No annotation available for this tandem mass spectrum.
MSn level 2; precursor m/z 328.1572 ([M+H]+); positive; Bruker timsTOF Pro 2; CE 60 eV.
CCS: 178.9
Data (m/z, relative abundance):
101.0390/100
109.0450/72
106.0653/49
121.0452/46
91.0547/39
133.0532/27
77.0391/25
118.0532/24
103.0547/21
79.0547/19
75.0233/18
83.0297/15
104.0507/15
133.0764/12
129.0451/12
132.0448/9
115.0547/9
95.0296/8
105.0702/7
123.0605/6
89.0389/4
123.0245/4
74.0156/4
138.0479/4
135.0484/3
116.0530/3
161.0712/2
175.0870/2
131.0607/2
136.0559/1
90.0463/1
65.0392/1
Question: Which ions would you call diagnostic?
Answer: 109.0450 = fluorobenzyl, 91.0547 = benzyl/tropylium, 77.0391 = phenyl
Question: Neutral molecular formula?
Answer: C17H18FN5O
Question: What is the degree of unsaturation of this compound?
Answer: 11
Question: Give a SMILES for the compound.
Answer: COC(CNc1nnnn1-c1ccc(C)cc1)c1ccc(F)cc1
